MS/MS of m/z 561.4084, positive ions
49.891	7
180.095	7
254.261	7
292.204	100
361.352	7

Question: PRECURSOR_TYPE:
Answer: [2M+Na]+
Question: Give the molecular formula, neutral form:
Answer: C14H27N3O2
Question: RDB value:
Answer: 3
Question: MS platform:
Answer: Bruker timsTOF Pro 2
Question: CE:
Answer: 20 eV
Question: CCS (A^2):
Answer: 239.0
